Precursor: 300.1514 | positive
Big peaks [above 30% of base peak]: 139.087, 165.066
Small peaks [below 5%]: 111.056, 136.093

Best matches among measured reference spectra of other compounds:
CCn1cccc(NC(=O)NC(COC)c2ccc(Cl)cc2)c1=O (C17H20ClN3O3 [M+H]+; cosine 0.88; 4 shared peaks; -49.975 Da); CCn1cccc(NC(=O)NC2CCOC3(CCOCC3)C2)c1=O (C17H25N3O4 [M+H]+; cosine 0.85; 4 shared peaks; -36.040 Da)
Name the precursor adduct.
[M+H]+
Suggest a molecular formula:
C14H19F2N3O2
Any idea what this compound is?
1-(3,3-difluorocyclohexyl)-3-(1-ethyl-2-oxo-1,2-dihydropyridin-3-yl)urea
Compound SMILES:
c1(NC(=O)NC2CCCC(F)(F)C2)cccn(CC)c1=O
MS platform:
Bruker timsTOF Pro 2
Collision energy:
20 eV
CCS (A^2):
233.3
